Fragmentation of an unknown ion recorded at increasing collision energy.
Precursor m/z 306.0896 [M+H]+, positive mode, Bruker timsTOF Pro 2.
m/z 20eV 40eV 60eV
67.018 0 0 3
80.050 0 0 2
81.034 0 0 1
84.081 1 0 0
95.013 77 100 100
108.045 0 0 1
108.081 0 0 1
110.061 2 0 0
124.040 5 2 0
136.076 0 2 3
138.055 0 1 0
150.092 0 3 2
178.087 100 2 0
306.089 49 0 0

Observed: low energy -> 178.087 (C10H12NO2+) base peak; high energy -> 95.013 (C5H3O2+) base peak.
Q: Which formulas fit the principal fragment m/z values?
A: 178.087 C10H12NO2+; 95.013 C5H3O2+
Q: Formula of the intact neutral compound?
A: C16H16ClNO3
Q: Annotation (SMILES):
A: O=C(c1ccoc1)N1CCC(Oc2ccccc2Cl)CC1
Q: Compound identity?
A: 4-(2-chlorophenoxy)-1-(furan-3-carbonyl)piperidine
